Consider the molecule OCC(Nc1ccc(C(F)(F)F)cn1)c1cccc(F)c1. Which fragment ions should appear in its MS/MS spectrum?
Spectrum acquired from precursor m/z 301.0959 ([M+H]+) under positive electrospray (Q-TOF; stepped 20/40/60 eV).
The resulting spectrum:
+++ [over 30%]: 91.055; 101.039 [C8H5+]; 121.045; 139.056 [C8H8FO+]; 163.049
++ [5 to 30%]: 75.024; 97.045; 109.045 [C7H6F+]; 119.050 [C8H7O+]; 126.016 [C6H2F2N+]; 143.042; 146.022; 301.097 [C14H13F4N2O+]
+ [up to 5%]: 74.016; 95.030 [C6H4F+]; 111.061; 129.045; 283.086 [C14H11F4N2+]
